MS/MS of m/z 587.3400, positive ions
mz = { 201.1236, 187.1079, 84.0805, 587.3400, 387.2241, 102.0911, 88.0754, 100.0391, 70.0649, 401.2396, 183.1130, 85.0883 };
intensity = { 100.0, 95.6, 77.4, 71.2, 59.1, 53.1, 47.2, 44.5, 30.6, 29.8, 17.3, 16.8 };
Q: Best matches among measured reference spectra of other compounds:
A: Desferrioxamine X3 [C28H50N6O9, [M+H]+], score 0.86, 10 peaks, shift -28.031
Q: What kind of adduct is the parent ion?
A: [M+H]+
Q: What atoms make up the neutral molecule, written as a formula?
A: C26H46N6O9
Q: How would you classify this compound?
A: Phenylpropanoids and polyketides / Macrolactams
Q: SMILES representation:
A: O=C1CCC(=O)N(O)CCCCCNC(=O)CCC(=O)N(O)CCCCNC(=O)CCC(=O)N(O)CCCCCN1
Q: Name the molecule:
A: desmethylenylnocardamine
Q: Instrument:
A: Orbitrap ID-X
Q: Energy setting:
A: merged NCE 20/30/60
